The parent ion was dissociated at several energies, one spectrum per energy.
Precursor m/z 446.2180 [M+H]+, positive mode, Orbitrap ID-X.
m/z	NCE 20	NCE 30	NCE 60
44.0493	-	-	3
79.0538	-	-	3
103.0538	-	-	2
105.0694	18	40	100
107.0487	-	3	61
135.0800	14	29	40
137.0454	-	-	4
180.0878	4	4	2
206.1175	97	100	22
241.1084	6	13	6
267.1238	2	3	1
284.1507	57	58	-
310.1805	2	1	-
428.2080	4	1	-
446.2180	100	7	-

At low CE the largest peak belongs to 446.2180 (C25H28N5O3+); by high CE, 105.0694 (C8H9+) is largest.
1. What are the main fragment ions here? 284.1507 C15H18N5O+; 241.1084 C13H13N4O+; 206.1175 C12H16NO2+; 135.0800 C9H11O+; 107.0487 C7H7O+; 105.0694 C8H9+
2. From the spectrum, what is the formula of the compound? C25H27N5O3
3. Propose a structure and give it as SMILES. C(CNC(=O)Cc1ccc(OCC)cc1)n1ncc2c(=O)n(Cc3ccccc3C)cnc21
